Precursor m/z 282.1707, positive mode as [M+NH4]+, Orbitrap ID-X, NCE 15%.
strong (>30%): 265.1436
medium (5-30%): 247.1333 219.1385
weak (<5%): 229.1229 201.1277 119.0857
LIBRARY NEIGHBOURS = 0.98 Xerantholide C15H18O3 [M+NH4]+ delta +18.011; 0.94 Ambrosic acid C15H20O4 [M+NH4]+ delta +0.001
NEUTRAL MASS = 264.1362
CANDIDATE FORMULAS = C12H21FO5 (-1.6 ppm), C16H16N4 (-2.4 ppm), C15H20O4 (+2.7 ppm), C13H22F2OS (+3.5 ppm), C13H25FS2 (-4.9 ppm); 7 CHNOPSFCl formulas within 5 ppm
FORMULA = C15H20O4
RDBE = 6
CLASS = Prenol lipids / Terpene lactones
NP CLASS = Terpenoids; Sesquiterpenoids; Secogermacrane sesquiterpenoids
NAME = (4R)-3-methylidene-4-[(E)-3-methyl-4-(4-methyl-5-oxooxolan-2-yl)but-2-enyl]oxolan-2-one
SMILES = C=C1C(=O)OCC1CC=C(C)CC1CC(C)C(=O)O1
